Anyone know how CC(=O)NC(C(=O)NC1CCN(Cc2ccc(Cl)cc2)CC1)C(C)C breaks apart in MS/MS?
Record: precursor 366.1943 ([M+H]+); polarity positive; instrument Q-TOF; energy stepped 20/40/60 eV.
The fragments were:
72.0818   6 C4H10N+, 89.0392   3 C7H5+, 114.0920   10 C6H12NO+, 125.0160   74 C7H6Cl+, 208.0896   27 C12H15ClN+, 225.1161   17 C12H18ClN2+, 324.1843   3 C17H27ClN3O+, 366.1954   100 C19H29ClN3O2+
CCS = 186.4
